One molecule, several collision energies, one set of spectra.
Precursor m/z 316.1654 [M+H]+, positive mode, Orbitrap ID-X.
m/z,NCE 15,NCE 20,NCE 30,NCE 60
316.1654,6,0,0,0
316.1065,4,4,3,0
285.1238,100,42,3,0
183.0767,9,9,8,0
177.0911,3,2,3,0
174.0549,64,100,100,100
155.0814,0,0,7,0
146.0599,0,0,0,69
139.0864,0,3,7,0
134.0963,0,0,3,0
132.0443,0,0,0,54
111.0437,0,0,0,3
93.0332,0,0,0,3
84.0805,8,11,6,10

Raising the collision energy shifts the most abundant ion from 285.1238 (C16H17N2O3+) to 174.0549 (C10H8NO2+).
Question: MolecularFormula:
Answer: C17H21N3O3
Question: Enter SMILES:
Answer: CNC(=O)C1CCCCN1C(=O)CCc1nc2ccccc2o1
